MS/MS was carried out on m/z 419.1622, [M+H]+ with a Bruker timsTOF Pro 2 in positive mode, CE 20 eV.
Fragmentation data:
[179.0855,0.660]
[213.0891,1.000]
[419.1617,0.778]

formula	C19H25F3N2O3S
groups	amide, sulfonamide, benzene ring, piperidine, trifluoromethyl
smiles	C1CC(NS(C)(=O)=O)CN(C(=O)C2(c3cccc(C(F)(F)F)c3)CCCC2)C1
